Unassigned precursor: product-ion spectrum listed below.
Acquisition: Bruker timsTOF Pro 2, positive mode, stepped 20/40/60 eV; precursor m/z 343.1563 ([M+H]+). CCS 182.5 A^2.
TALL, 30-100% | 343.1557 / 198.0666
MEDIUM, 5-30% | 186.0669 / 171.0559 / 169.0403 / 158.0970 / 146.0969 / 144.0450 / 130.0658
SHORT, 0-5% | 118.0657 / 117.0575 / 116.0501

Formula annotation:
C21H18N4O
Annotated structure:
c1ncccc1C1N(c2ncnc3c2oc2ccccc23)CC12CCC2
